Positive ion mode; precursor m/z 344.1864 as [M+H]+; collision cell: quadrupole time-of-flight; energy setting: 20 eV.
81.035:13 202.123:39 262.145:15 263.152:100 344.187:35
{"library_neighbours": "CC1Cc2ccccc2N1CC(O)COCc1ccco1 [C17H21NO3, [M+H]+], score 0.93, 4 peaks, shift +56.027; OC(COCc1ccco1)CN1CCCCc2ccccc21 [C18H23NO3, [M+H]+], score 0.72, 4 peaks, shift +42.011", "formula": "C20H25NO4", "fragments": "263.152 C15H21NO3+, 262.145 C15H20NO3+, 202.123 C13H16NO+, 81.035 C5H5O+", "smiles": "C1CC2(CCO1)CN(CC(O)COCc1ccco1)c1ccccc12"}
